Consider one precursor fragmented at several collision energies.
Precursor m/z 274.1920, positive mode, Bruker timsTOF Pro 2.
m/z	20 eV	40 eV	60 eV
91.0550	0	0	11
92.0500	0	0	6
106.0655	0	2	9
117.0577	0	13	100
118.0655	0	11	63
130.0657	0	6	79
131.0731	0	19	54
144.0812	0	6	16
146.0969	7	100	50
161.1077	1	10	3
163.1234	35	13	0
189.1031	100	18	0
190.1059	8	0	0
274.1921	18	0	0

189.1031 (C11H13N2O+) dominates at low energy and 117.0577 (C8H7N+) at high energy.
- Fragmented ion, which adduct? [M+H]+
- From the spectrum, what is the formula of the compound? C16H23N3O
- Molecular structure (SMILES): O=C(NC1CCCC1)N1CCC(c2ccccn2)CC1
